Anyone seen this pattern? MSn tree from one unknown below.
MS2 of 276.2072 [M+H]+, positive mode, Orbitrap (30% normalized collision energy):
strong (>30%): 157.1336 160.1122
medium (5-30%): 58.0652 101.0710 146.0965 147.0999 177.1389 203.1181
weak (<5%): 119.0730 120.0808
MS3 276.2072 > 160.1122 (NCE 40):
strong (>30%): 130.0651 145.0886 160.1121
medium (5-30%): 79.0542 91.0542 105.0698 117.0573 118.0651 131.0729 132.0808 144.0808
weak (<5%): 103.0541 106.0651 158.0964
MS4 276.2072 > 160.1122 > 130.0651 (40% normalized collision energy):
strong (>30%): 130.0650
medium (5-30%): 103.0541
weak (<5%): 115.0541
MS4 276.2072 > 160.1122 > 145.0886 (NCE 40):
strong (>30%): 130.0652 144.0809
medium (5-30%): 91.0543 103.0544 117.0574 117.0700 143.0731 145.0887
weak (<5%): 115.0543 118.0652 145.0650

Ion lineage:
C16H26N3O+ -(C5H12N2O)-> C11H14N+ -(C2H6)-> C9H8N+
C16H26N3O+ -(C5H12N2O)-> C11H14N+ -(CH3)-> C10H11N+
{"formula": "C16H25N3O", "smiles": "CCC(C)NC(=O)NCC(C)N1CCc2ccccc21"}
